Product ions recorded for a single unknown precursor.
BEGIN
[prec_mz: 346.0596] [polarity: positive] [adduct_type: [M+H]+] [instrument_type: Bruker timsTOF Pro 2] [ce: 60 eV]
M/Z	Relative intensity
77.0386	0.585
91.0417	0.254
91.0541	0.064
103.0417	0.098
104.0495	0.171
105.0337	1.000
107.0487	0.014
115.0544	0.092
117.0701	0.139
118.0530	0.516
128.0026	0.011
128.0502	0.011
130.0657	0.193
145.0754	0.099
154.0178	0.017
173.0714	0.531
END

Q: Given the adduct [M+H]+, what is the neutral mass? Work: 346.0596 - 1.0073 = 345.0523 Da.
Accurate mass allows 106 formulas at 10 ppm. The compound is C16H12ClN3O4 (+2.0 ppm, 12 rings plus double bonds).
Explained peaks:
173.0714 C10H9N2O+, loss of C6H4ClNO3
145.0754 C9H9N2+, loss of C7H4ClNO4
118.0530 C7H6N2+, loss of C9H7ClNO4
77.0386 C6H5+, loss of C10H8ClN3O4; phenyl
Likely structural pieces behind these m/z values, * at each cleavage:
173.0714 *C(C)c1nnc(-c2ccccc2)o1
77.0386 *c1ccccc1
Best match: CC(Oc1ccc([N+](=O)[O-])cc1Cl)c1nnc(-c2ccccc2)o1 [C16H12ClN3O4]
Stereochemistry: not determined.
